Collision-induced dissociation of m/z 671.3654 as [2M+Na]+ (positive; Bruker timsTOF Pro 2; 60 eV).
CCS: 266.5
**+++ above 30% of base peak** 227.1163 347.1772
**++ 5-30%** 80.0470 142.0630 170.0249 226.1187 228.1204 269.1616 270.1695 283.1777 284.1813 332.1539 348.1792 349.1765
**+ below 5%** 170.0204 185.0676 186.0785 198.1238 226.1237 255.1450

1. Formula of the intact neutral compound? C17H28N2O2S
2. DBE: 5
3. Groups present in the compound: urea, benzene ring
4. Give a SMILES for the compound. Cc1cccc(C(NC(=O)NC(C)CS(C)=O)C(C)(C)C)c1
